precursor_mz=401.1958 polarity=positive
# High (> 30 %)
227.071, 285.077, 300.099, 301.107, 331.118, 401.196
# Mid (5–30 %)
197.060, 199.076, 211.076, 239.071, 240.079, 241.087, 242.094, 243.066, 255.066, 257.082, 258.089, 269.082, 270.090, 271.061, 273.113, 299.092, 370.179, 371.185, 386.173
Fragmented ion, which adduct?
[M+H]+
exact_mass_neutral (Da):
400.1886
MolecularFormula:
C23H28O6
Natural-product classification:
Shikimates and Phenylpropanoids > Lignans
Proposed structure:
COc1c(OC)c(OC)cc2c1-c1c(cc3c(c1OC)OCO3)CC(C)C(C)C2
Q: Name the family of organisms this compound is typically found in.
Schisandraceae
MS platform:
Orbitrap ID-X
Energy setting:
stepped or merged NCE 20/30/60
